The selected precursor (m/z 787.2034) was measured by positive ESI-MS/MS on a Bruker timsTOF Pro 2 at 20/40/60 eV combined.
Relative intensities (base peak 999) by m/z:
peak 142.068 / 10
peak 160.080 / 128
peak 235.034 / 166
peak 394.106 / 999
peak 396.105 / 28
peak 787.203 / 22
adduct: [2M+H]+
formula: C18H20FN3O2S2
groups: urea, benzene ring, thiazole, aryl fluoride
smiles: O=C(Nc1ncc(Cc2ccc(F)cc2)s1)N1CCC2CCC(C1)S2=O
